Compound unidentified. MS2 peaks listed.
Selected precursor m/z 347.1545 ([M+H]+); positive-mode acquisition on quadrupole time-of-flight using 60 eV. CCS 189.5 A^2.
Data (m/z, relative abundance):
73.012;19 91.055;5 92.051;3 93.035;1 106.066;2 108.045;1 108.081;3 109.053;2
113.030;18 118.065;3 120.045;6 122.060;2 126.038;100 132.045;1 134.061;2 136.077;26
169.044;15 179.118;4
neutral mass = 346.1463
formula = C17H22N4O2S
rdbe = 9
groups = phenol; aniline nitrogen; urea; benzene ring; piperazine; thiazole
smiles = Cc1cnc(CCNC(=O)N2CCN(c3ccccc3O)CC2)s1
